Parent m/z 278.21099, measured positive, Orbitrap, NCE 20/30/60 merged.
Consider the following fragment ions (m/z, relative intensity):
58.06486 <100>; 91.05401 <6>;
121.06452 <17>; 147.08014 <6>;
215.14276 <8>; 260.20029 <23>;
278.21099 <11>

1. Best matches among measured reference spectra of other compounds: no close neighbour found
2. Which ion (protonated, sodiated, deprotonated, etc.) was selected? [M+H]+
3. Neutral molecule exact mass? 277.2042
4. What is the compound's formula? C17H27NO2
5. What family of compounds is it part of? Anisoles
6. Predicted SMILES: COc1ccc(C(CN(C)C)C2(O)CCCCC2)cc1
7. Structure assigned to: venlafaxine
